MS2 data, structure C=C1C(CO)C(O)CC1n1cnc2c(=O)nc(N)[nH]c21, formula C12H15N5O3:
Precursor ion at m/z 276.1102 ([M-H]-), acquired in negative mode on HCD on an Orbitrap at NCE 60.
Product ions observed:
high (>30%)	106.028 [C4H2N4-]; 133.015 [C5HN4O-]; 149.034 [C5H3N5O-]; 150.042 [C5H4N5O-]; 126.031; 108.020
mid (5-30%)	107.012; 125.047; 107.036 [C4H3N4-]; 104.050; 41.998 [CNO-]; 66.009; 82.041
low (<5%)	185.083 [C10H9N4-]; 41.014; 65.014
